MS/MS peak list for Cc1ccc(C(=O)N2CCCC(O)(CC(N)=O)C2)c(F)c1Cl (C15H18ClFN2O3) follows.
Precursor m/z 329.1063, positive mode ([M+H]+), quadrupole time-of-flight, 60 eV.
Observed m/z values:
BEGIN PEAKS
83.030:4
107.030:23
108.038:15
116.991:7
143.007:84
171.002:100
END PEAKS
